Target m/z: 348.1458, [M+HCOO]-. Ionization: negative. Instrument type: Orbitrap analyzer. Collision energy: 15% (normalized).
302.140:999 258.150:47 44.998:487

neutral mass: 303.1471
formula: C17H21NO4
fragments: 302.140 C17H20NO4-; 258.150 C16H20NO2-; 44.998 CHO2-
groups: lactone, amide, alcohol, benzene ring
smiles: O=C1OC(C(=O)NCC2(O)CCCCC2)Cc2ccccc21
